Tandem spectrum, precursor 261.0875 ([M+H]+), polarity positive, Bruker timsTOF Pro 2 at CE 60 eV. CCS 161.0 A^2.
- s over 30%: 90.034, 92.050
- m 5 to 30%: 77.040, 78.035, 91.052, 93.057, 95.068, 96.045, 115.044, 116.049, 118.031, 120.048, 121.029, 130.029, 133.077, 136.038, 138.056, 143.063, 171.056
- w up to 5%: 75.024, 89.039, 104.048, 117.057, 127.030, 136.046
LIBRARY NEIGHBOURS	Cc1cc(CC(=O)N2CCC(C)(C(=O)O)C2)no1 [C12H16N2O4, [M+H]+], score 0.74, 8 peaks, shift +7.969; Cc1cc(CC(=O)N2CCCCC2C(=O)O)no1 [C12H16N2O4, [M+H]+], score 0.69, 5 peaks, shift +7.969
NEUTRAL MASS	260.0797
FORMULA	C13H12N2O4
DIAGNOSTIC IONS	77.040 = phenyl
SMILES	Cc1cc(CC(=O)Nc2cccc(C(=O)O)c2)no1
NAME	3-[2-(5-methyl-1,2-oxazol-3-yl)acetamido]benzoic acid
